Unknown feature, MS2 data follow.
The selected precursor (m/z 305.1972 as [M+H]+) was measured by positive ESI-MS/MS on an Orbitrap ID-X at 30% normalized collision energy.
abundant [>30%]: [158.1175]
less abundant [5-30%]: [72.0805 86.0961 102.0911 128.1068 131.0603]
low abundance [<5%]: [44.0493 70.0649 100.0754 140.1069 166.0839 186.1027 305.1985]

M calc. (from [M+H]+): 305.1972 - 1.0073 = 304.1899 Da
Within 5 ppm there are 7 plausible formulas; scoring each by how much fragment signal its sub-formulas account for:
C16H24N4O2 0.0 ppm, 98%
C9H24N10S -2.3 ppm, 15%
C11H25ClN8 +2.8 ppm, 15%
C13H25FN4O3 -3.8 ppm, 94%
C11H24F4N4O +4.3 ppm, 27%
Since C16H24N4O2 explains more fragment intensity than any rival, it was chosen (0.0 ppm, RDBE 7).
Consistent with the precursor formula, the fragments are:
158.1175 C8H16NO2+, loss of C8H9N3
140.1069 C8H14NO+, loss of C8H11N3O
131.0603 C8H7N2+, loss of C8H18N2O2
128.1068 C7H14NO+, loss of C9H11N3O
102.0911 C5H12NO+, loss of C11H13N3O
86.0961 C5H12N+, loss of C11H13N3O2
72.0805 C4H10N+, loss of C12H15N3O2
Annotation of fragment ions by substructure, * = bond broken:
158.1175 *CC1(CO)COCC(C)N1C
140.1069 *CC1(C*)COCC(C)N1C
131.0603 *Cc1cccc2[nH]ncc12
102.0911 *COCC(C)N(*)C
Conclusion: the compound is CC1COCC(CO)(CNCc2cccc3[nH]ncc23)N1C, formula C16H24N4O2.
